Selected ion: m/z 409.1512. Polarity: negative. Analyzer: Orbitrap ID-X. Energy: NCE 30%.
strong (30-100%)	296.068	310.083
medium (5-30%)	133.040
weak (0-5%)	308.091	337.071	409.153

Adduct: [M-H]-
Candidate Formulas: C21H22N4O5 (-1.3 ppm), C12H24FN8O5P (-1.6 ppm), C13H24ClFN8O4 (-2.0 ppm), C14H19F5N8O (-4.2 ppm), C17H29F2N2O3PS (-4.8 ppm); 75 CHNOPSFCl formulas within 5 ppm
Formula: C21H22N4O5
Precursor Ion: C21H21N4O5-
Smiles: CC(C)(C)NC(=O)Cn1c(=O)n(Cc2ccc3c(c2)OCO3)c(=O)c2ncccc21
